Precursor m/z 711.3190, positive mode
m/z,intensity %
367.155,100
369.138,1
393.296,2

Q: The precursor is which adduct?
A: [2M+Na]+
Q: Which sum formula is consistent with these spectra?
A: C15H22F2N4O3
Q: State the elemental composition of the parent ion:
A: C30H44F4N8NaO6+
Q: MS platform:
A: Bruker timsTOF Pro 2
Q: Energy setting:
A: 20 eV
Q: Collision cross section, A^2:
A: 275.4
